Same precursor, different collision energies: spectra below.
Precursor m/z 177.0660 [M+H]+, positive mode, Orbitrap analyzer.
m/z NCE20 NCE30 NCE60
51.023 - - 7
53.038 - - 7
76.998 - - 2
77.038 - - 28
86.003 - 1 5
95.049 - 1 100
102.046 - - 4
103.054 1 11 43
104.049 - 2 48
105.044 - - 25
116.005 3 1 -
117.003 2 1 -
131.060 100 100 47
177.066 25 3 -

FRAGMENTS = 131.060 C8H7N2+, 77.038 C6H5+
FORMULA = C9H8N2O2
SMILES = O=C(O)Cn1ncc2ccccc21
